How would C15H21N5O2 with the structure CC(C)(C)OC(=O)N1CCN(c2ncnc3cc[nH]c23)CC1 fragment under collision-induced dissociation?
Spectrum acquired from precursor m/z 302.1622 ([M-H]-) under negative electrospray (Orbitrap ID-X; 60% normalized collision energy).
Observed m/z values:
41.9980 201, 57.0340 26, 133.0512 71, 147.0669 86, 159.0668 76, 185.0824 22, 200.0932 24, 202.1088 999
